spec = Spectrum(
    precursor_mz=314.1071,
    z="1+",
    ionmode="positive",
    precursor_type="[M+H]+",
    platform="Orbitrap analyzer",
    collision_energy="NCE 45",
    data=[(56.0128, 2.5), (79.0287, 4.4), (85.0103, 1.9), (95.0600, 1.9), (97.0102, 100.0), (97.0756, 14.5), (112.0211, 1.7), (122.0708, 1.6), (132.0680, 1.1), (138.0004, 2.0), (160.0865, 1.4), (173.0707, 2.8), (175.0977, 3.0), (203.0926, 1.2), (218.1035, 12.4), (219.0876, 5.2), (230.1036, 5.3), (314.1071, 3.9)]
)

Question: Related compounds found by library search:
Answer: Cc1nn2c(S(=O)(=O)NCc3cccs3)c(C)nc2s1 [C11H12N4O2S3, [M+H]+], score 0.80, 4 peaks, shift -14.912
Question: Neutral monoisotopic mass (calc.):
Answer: 313.0997
Question: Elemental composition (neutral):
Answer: C15H15N5OS
Question: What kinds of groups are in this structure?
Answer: amide, thiophene, pyrazole
Question: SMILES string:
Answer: Cc1cc(C)n(-c2ccc(C(=O)NCc3cccs3)nn2)n1
